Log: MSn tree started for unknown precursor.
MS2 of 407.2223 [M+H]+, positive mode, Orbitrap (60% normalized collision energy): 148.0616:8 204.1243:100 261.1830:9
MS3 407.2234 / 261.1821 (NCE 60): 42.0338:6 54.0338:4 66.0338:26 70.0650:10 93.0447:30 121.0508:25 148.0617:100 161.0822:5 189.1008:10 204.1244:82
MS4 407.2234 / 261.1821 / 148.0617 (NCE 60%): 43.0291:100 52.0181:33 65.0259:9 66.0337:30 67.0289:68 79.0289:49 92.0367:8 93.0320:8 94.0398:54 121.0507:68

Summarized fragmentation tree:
C19H31N6O2S+, minus C6H10O2S gives C13H21N6+, minus C7H15N gives C6H6N5+
Question: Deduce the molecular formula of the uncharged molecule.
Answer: C19H30N6O2S
Question: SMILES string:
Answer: CN(C1CN(c2ccc3nnc(C(C)(C)C)n3n2)C1)S(=O)(=O)C1CCCCC1
